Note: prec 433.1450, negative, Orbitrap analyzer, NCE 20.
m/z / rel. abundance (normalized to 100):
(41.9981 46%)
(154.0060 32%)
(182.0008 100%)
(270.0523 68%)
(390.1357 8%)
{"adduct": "[M-H]-", "formula": "C21H24ClFN4O3", "fragments": "41.9981 CNO-", "class": "Benzene and substituted derivatives / N-phenylureas", "smiles": "CC1CN(Cc2ccc(F)cc2)CCN1C(=O)COc1ccc(Cl)cc1NC(N)=O"}
